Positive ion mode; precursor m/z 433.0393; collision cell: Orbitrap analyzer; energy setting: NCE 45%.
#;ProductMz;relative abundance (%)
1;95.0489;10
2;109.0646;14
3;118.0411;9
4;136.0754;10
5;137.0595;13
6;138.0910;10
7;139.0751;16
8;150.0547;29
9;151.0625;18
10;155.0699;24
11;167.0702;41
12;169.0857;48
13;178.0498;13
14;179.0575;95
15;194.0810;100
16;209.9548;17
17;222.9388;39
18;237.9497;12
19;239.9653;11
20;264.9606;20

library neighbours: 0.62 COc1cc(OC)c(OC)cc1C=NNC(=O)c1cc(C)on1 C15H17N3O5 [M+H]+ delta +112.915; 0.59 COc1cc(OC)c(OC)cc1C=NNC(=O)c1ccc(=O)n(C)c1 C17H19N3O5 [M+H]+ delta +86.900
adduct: [M+H]+
formula: C19H17BrN2O5
smiles: COc1cc(OC)c(C=NNC(=O)c2cc3cc(Br)ccc3o2)c(OC)c1
